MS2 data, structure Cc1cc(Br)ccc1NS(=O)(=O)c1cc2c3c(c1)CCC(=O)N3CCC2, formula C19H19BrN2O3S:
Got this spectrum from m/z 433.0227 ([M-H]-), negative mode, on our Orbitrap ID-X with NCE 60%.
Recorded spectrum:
186.0917 100
250.0536 75
184.0761 51
78.9183 14
202.0867 7
63.9619 7
183.9760 4
200.0710 4
204.1022 3
433.0227 3
182.0605 2
230.0815 2
